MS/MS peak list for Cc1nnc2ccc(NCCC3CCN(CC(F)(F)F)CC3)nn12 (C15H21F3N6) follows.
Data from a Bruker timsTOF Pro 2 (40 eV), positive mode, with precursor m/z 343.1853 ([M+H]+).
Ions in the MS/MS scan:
# Peak m/z | rel_int
112.038 | 86
121.064 | 24
126.053 | 67
135.067 | 98
138.053 | 69
150.078 | 99
162.078 | 98
164.069 | 91
166.084 | 42
174.110 | 23
176.093 | 48
192.100 | 26
194.116 | 562
273.183 | 26
343.186 | 1000
